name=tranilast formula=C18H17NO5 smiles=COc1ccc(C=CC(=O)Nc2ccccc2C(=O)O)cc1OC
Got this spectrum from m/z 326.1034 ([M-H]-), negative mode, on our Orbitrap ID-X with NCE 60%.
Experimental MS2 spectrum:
# S [> 30 %]
223.063 251.058 [C15H9NO3-]
# M [5–30 %]
41.998 [CNO-] 92.050 [C6H6N-] 105.034 [C7H5O-] 116.050 [C8H6N-] 119.050 [C8H7O-] 132.021 [C8H4O2-] 133.029 [C8H5O2-] 144.045 [C9H6NO-] 147.045 [C9H7O2-] 196.076 208.077 224.071 236.071 [C15H10NO2-] 238.087 [C15H12NO2-] 252.066 [C15H10NO3-] 266.081 [C16H12NO3-]
# W [≤ 5 %]
131.037 [C8H5NO-] 209.061
